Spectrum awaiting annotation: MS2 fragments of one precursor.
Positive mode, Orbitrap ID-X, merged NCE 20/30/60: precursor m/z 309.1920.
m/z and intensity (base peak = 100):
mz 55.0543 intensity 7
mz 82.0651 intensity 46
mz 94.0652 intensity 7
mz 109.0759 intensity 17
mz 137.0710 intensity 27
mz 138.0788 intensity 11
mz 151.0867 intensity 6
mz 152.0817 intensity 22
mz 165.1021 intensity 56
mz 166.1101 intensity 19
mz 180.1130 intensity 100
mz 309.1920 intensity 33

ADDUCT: [M+H]+
PRECURSOR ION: C15H25N4O3+
FRAGMENTS: 180.1130 C9H14N3O+; 166.1101 C9H14N2O+; 165.1021 C9H13N2O+; 152.0817 C7H10N3O+; 138.0788 C7H10N2O+; 137.0710 C7H9N2O+; 109.0759 C6H9N2+; 82.0651 C5H8N+
FORMULA: C15H24N4O3
RDBE: 6
GROUPS: urea; piperidine
SMILES: CCNC(=O)N1CCCCC1c1nnc(C2CCOCC2)o1
